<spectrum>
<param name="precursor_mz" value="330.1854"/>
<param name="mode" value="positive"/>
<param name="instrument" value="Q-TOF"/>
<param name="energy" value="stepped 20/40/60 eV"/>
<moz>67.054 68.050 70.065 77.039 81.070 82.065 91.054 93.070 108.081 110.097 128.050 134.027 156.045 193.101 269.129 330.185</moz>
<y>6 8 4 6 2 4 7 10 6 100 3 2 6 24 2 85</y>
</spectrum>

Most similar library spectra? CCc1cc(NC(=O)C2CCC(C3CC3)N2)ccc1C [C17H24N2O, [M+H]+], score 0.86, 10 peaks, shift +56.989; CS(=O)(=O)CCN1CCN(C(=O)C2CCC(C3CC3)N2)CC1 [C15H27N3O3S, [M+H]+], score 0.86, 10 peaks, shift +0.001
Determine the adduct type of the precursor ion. [M+H]+
State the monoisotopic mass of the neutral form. 329.1773
Possible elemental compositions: C15H27N3O3S (+2.5 ppm), C20H24FNO2 (-3.0 ppm), C16H20FN7 (+5.2 ppm), C15H30ClF2NS (+7.8 ppm), C13H26F3N3OS (+9.9 ppm); 33 CHNOPSFCl formulas within 10 ppm
Molecular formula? C15H27N3O3S
Key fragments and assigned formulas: 110.097 C7H12N+, 93.070 C7H9+, 68.050 C4H6N+
What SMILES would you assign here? CC(C)NS(=O)(=O)C1CCN(C(=O)C2CCC(C3CC3)N2)C1
